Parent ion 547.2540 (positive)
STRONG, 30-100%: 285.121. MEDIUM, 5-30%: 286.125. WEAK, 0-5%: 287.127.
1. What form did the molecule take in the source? [2M+Na]+
2. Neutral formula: C14H18N2O3
3. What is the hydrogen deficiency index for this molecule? 7
4. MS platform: Bruker timsTOF Pro 2
5. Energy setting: 40 eV
6. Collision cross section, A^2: 225.4
